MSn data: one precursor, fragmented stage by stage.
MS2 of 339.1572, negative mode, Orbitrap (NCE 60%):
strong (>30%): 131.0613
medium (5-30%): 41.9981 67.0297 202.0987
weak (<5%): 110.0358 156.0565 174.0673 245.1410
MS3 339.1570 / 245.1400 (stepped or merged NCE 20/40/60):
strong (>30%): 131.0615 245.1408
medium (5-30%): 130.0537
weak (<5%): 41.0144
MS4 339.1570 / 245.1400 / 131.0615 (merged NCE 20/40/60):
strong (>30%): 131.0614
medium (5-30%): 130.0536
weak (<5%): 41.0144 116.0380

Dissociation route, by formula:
C17H19N6O2-, minus C4H2N2O gives C13H17N4O-, minus C5H10N2O gives C8H7N2-
adduct: [M-H]-
formula: C17H20N6O2
smiles: CCN(CCNC(=O)c1ccn[nH]1)C(=O)c1cc(C)cc2cn[nH]c12
